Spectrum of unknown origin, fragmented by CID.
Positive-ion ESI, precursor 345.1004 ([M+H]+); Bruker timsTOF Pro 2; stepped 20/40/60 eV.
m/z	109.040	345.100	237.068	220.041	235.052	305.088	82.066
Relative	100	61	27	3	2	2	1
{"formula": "C14H15F3N4OS", "smiles": "Cc1cc(C(=O)N2CCC(c3nc(C(F)(F)F)cs3)CC2)[nH]n1", "name": "1-(3-methyl-1H-pyrazole-5-carbonyl)-4-[4-(trifluoromethyl)-1,3-thiazol-2-yl]piperidine"}
